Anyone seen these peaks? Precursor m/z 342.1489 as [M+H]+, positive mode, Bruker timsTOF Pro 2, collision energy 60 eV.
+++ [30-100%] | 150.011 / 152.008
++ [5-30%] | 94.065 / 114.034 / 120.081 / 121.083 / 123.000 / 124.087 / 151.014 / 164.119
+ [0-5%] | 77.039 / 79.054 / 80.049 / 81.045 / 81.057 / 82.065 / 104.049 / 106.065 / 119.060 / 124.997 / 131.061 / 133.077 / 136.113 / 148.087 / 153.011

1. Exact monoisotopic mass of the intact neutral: 341.1407
2. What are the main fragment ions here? 164.119 C9H14N3+; 150.011 C8H5ClN+; 123.000 C7H4Cl+
3. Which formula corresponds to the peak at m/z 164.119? C9H14N3+
4. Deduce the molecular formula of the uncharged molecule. C18H20ClN5
5. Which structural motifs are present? tertiary amine; nitrile; benzene ring; pyrrolidine; aryl chloride
6. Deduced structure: CN(C)c1ccc(C2CCCN2Cc2ccc(C#N)cc2Cl)nn1
